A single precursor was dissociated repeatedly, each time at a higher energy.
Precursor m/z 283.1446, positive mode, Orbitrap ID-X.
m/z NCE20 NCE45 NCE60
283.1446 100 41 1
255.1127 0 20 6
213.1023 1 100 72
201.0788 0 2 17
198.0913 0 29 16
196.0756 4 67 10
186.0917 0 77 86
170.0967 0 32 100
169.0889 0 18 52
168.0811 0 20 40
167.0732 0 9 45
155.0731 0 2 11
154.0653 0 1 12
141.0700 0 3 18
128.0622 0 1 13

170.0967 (C12H12N+) becomes the base peak at high energy, while 283.1446 (C17H19N2O2+) holds that role at low energy.
{"adduct": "[M+H]+", "fragments": "255.1127 C15H15N2O2+, 213.1023 C13H13N2O+, 198.0913 C13H12NO+, 196.0756 C13H10NO+, 170.0967 C12H12N+, 169.0889 C12H11N+, 168.0811 C12H10N+, 167.0732 C12H9N+", "formula": "C17H18N2O2", "smiles": "c1ccc(C)cc1-c1cncc(C(=O)NC2CCOC2)c1"}
